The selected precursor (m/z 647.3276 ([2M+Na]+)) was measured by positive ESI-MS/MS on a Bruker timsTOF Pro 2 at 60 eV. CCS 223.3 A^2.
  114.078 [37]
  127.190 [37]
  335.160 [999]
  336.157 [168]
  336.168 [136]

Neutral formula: C16H20N6O. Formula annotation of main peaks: 335.160 C16H20N6NaO+. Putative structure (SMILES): O=C(c1cc[nH]n1)N1CC(c2nc(C3CC3)n[nH]2)C(C2CC2)C1.
